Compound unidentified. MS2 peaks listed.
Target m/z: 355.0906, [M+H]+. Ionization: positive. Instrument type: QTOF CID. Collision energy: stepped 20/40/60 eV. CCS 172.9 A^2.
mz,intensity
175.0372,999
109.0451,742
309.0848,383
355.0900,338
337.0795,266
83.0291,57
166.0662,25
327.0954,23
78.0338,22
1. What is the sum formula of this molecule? C16H13F3N2O4
2. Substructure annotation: carboxylic acid, amide, benzene ring, pyridine, trifluoromethyl
3. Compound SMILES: CN(Cc1ccccc1OC(F)(F)F)C(=O)c1ccc(C(=O)O)nc1
4. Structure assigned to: 5-[methyl({[2-(trifluoromethoxy)phenyl]methyl})carbamoyl]pyridine-2-carboxylic acid
